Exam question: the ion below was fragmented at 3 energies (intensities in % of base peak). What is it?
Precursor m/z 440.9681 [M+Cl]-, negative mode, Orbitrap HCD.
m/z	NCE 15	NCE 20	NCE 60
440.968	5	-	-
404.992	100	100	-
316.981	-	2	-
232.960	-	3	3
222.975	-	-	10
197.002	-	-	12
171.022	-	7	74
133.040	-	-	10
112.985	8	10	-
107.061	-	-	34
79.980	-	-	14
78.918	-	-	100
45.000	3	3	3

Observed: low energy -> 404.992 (C17H14BrN2O3S-) base peak; high energy -> 78.918 (Br-) base peak.
1. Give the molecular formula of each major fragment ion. 404.992 C17H14BrN2O3S-, 222.975 C10H8BrO-, 79.980 H2NO2S-, 78.918 Br-
2. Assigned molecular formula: C17H15BrN2O3S
3. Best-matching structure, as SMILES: NS(=O)(=O)c1cccc(NC(=O)C2C3Cc4c(Br)cccc4C32)c1
